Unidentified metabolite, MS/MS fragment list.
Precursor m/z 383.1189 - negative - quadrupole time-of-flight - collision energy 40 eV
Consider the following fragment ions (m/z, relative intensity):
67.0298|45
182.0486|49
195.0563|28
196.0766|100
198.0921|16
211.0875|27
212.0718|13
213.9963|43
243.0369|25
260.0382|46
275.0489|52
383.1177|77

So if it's [M-H]-, the molecule itself is 383.1189 + 1.0073 = 384.1262 Da.
Formula: C19H20N4O3S, +1.5 ppm, RDBE 12 (one of 133 candidates at 10 ppm).
Identify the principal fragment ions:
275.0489 C13H11N2O3S-, loss of C6H8N2
260.0382 C13H10NO3S-, loss of C6H9N3
213.9963 C11H4NO2S-, loss of C8H15N3O
196.0766 C13H10NO-, loss of C6H9N3O2S
67.0298 C3H3N2-, loss of C16H16N2O3S
Our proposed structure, CCN1C(=O)c2cccc3c(S(=O)(=O)NCCCn4ccnc4)ccc1c23, matches the formula C19H20N4O3S.
